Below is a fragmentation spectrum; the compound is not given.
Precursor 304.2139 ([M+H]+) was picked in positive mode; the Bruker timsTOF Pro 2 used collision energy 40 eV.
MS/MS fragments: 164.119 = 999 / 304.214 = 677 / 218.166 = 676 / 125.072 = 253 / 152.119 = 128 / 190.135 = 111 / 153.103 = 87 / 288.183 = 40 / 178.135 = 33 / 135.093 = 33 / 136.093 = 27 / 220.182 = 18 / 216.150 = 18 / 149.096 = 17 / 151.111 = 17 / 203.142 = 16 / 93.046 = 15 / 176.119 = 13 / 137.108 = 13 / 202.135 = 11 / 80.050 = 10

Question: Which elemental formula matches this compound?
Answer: C16H25N5O
Question: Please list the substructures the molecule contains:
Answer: aniline nitrogen; urea; piperidine; pyrimidine
Question: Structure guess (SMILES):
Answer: Cc1cc(N2CCC(N3CCNC3=O)CC2)nc(C(C)C)n1
